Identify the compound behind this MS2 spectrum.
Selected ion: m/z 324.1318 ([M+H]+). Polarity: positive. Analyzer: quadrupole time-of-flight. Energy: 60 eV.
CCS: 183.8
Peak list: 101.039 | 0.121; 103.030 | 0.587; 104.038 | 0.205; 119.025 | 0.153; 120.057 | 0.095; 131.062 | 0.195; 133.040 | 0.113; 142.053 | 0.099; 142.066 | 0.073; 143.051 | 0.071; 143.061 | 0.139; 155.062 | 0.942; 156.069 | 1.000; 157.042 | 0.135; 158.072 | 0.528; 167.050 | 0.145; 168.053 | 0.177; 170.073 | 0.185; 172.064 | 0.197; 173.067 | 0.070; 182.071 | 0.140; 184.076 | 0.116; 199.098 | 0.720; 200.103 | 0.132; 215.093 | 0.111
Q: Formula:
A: C14H13N9O
Q: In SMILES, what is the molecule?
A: Cc1cc(C)n(-c2ccc(-c3noc(Cn4cnnn4)n3)cn2)n1
